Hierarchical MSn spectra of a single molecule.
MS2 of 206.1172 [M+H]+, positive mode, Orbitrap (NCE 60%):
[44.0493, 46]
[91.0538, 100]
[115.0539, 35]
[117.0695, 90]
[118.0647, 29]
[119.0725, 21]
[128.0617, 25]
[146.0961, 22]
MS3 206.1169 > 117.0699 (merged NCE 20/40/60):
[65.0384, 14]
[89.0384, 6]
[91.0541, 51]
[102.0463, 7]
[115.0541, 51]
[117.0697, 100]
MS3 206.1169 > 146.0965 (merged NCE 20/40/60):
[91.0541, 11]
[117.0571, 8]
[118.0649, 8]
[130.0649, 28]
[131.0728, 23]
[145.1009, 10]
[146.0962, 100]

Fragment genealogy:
C12H16NO2+ -(C3H7NO2)-> C9H9+
C12H16NO2+ -(C2H4O2)-> C10H12N+
What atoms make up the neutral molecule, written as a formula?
C12H15NO2
Annotation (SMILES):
O=C(O)C1CNCC(c2ccccc2)C1
Name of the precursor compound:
5-phenylpiperidine-3-carboxylic acid
